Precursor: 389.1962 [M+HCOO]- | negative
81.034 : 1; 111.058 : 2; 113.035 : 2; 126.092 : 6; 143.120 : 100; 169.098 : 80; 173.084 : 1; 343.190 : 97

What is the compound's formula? C17H24N6O2
Any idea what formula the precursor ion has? C18H25N6O4-
Proposed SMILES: CC(NC(=O)Nc1cnn(Cc2ccccn2)c1)C(=O)NC(C)(C)C
Instrument: Bruker timsTOF Pro 2
CE: 20/40/60 eV combined
Collision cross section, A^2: 201.8
